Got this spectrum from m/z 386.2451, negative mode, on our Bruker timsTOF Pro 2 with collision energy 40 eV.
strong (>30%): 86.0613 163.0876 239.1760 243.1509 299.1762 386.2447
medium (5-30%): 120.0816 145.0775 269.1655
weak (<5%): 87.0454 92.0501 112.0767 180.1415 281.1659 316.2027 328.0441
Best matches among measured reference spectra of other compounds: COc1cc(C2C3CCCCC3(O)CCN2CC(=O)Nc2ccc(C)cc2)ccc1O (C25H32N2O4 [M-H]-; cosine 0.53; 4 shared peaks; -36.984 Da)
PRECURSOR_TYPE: [M-H]-
Formulas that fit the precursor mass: C14H35ClFN7O2 (-0.3 ppm), C22H33N3O3 (+0.5 ppm), C12H31F2N9O3 (+1.5 ppm), C22H36ClF2N (+5.0 ppm), C18H37N5S2 (+8.6 ppm); 31 CHNOPSFCl formulas within 10 ppm
What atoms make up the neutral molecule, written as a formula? C22H33N3O3
Write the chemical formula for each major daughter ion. 299.1762 C18H23N2O2-; 269.1655 C17H21N2O-; 243.1509 C15H19N2O-; 239.1760 C13H23N2O2-; 163.0876 C9H11N2O-; 145.0775 C9H9N2-; 120.0816 C8H10N-; 86.0613 C4H8NO-
Q: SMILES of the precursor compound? CC(C)C(=O)NC1CCOC2(CCN(C(=O)c3cc4c([nH]3)CCCC4)CC2)C1
